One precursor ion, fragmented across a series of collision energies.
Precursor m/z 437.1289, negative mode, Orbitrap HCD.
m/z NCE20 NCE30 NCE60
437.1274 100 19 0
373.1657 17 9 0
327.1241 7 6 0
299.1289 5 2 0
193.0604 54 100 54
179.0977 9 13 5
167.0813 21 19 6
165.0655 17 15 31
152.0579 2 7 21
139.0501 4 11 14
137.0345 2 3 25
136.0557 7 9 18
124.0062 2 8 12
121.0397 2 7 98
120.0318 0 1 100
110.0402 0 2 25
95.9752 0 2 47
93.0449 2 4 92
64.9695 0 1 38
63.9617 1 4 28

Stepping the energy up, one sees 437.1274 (C19H22FN4O5S-) lose its lead to 120.0318 (C6H4N2O-).
By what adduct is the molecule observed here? [M-H]-
Interpreted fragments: 373.1657 C19H22FN4O3-, 193.0604 C9H9N2O3-, 167.0813 C8H11N2O2-, 165.0655 C8H9N2O2-, 139.0501 C6H7N2O2-, 137.0345 C6H5N2O2-, 121.0397 C6H5N2O-, 120.0318 C6H4N2O-
Formula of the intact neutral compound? C19H23FN4O5S
What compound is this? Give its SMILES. CCOC(=O)C1=CN(CC(=O)N2CCN(c3ccc(F)cc3)CC2)S(=O)(=O)N=C1C
